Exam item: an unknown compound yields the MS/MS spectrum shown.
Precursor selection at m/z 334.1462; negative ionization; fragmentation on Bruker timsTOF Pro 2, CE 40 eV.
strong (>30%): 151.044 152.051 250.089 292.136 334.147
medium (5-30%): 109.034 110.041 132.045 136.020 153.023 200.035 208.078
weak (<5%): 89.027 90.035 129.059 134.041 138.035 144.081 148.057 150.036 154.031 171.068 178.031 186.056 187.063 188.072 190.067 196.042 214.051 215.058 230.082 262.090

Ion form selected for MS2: [M-H]-
Exact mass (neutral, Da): 335.1533
For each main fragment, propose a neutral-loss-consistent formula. 292.136 C16H19FNO3-; 250.089 C13H13FNO3-; 152.051 C8H7FNO-; 151.044 C8H6FNO-; 109.034 C6H4FN-
Neutral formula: C18H22FNO4
Library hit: 8,8-dimethyl-2-oxabicyclo[4.2.0]octan-7-yl 5-acetamido-2-fluorobenzoate
Candidate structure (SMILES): Fc1ccc(NC(C)=O)cc1C(=O)OC1C2CCCOC2C1(C)C
